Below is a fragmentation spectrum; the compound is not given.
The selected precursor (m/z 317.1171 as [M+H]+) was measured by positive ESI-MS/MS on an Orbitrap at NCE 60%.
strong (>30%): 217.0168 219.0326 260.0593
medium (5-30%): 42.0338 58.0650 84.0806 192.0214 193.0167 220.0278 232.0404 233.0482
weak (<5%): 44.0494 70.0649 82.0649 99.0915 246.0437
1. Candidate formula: C16H17ClN4O
2. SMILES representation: Cc1nc(N2CCN(C)CC2)c2oc3ccc(Cl)cc3c2n1
3. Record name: H4 Receptor antagonist 1
